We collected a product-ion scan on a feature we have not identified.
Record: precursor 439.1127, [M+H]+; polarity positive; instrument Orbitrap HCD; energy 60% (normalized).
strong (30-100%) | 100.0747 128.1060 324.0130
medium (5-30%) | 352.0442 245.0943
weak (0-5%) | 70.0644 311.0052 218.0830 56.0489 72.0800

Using [M+H]+, the arithmetic 439.1127 - 1.0073 gives 438.1054 Da for M.
Elemental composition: C22H23BrN4O, -0.2 ppm, RDBE 13.
Fragments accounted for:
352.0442 C18H15BrN3+, loss of morpholine (C4H9NO)
324.0130 C16H11BrN3+, loss of C6H13NO
Output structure Brc1ccc(-c2cn3c4ccccc4nc3n2CCCN2CCOCC2)cc1, formula C22H23BrN4O.
